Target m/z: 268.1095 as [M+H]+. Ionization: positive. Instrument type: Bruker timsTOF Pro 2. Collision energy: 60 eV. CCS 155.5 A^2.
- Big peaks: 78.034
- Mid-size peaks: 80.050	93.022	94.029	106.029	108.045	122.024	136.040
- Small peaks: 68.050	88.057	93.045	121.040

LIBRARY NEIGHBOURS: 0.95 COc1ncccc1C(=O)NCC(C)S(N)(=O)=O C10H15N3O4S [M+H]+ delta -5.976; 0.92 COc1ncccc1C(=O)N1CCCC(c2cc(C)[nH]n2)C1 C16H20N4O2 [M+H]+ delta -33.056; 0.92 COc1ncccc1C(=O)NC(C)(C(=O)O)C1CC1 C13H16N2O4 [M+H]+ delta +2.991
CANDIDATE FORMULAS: C13H18NO3P (-0.8 ppm), C12H14FN3O3 (+1.1 ppm), C15H13N3O2 (+5.4 ppm), C12H17ClF3N (+7.7 ppm); 20 CHNOPSFCl formulas within 10 ppm
FORMULA: C12H14FN3O3
PRECURSOR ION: C12H15FN3O3+
FRAGMENTS: 136.040 C7H6NO2+, 108.045 C6H6NO+, 94.029 C5H4NO+
SMILES: COc1ncccc1C(=O)N1CC(F)CC1C(N)=O
